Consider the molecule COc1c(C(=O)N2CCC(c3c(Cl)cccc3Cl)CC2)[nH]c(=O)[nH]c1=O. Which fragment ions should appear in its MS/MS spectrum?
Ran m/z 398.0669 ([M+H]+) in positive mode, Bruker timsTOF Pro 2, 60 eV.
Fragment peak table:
LARGE [over 30%] at m/z 98.012, 126.006.
MEDIUM [5 to 30%] at m/z 112.003, 158.977, 169.025, 230.051.
SMALL [up to 5%] at m/z 85.040, 142.078, 143.086, 150.023, 178.055.
Ion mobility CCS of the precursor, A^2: 189.9
